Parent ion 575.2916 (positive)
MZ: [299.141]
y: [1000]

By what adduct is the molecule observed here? [2M+Na]+
Which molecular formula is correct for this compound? C12H24N2O3S
The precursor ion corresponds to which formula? C24H48N4NaO6S2+
Instrument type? Bruker timsTOF Pro 2
Energy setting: 60 eV
CCS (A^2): 232.2
